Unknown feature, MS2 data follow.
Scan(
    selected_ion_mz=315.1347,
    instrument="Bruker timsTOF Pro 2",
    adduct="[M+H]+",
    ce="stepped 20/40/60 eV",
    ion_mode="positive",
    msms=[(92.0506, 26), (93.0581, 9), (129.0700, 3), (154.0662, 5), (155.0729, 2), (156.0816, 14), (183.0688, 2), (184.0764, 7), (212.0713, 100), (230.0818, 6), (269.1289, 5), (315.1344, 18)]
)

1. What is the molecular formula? C17H18N2O4
2. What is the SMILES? CCC(NC(=O)c1cccc(OCc2cccnc2)c1)C(=O)O
